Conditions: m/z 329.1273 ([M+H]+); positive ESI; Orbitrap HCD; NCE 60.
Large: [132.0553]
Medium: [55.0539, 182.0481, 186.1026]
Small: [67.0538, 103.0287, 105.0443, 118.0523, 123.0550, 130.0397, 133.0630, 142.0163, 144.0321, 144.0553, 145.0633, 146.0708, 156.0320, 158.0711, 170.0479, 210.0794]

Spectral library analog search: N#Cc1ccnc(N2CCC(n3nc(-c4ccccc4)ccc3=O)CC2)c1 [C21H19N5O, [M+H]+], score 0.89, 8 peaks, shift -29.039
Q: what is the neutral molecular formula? C16H17ClN6
Which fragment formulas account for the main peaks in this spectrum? 186.1026 C11H12N3+; 182.0481 C8H9ClN3+; 158.0711 C9H8N3+; 144.0321 C5H7ClN3+; 132.0553 C7H6N3+; 130.0397 C7H4N3+; 105.0443 C6H5N2+; 55.0539 C4H7+
Annotated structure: CN(c1ncc(Cl)cn1)C1CCN(c2ccnc(C#N)c2)CC1
